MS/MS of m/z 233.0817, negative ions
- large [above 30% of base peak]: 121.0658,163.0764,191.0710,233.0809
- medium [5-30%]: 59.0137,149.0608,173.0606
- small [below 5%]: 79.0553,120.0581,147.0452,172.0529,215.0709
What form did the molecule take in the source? [M-H]-
Give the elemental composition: C13H14O4
Main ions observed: 191.0710 C11H11O3-; 173.0606 C11H9O2-; 163.0764 C10H11O2-; 149.0608 C9H9O2-; 147.0452 C9H7O2-; 121.0658 C8H9O-; 120.0581 C8H8O-; 79.0553 C6H7-
DBE: 7
Biosynthetic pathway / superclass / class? Polyketides > Naphthalenes > Naphthalenones
Proposed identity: GTRI-02
Structure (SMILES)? CC(=O)c1c(O)cc2c(c1C)C(=O)CC(O)C2
Instrument: Orbitrap ID-X, MSn scans merged into one pseudo-MS2
CE: NCE 20/40/45/60 merged
